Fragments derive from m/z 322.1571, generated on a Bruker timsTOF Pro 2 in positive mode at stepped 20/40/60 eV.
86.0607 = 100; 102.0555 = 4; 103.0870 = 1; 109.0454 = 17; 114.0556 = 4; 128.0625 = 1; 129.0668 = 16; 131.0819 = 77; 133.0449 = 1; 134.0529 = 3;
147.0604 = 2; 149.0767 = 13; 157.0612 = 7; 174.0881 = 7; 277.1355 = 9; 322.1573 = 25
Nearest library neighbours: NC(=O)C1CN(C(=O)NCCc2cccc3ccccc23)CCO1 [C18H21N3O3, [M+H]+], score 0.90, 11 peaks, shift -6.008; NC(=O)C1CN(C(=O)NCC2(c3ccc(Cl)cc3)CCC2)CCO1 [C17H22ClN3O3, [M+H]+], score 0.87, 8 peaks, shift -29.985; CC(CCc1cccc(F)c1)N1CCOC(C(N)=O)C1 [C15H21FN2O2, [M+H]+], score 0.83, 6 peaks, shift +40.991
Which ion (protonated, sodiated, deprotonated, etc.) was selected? [M+H]+
Formulas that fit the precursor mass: C11H23F4N3OS (+0.1 ppm), C8H22ClF2N7O2 (+2.1 ppm), C16H20FN3O3 (+3.0 ppm), C11H18F3N7O (-8.3 ppm); 35 CHNOPSFCl formulas within 10 ppm
Top-ranked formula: C16H20FN3O3
Hydrogen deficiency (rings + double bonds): 8
Putative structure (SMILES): C(N)(=O)C1CN(C(=O)NC2CC(c3cccc(F)c3)C2)CCO1
